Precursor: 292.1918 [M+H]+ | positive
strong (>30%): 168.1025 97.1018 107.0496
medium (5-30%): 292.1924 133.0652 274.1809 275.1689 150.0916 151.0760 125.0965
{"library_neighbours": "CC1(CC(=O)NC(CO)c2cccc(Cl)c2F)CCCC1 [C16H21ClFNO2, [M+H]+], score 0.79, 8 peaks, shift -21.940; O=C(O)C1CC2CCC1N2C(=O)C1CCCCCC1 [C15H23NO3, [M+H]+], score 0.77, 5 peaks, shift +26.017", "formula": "C17H25NO3", "groups": "amide, phenol, alcohol, benzene ring", "name": "N-[(2S)-1-hydroxy-3-(4-hydroxyphenyl)propan-2-yl]cycloheptanecarboxamide", "smiles": "O=C(NC(CO)Cc1ccc(O)cc1)C1CCCCCC1", "instrument": "Bruker timsTOF Pro 2", "collision_energy": "20 eV"}
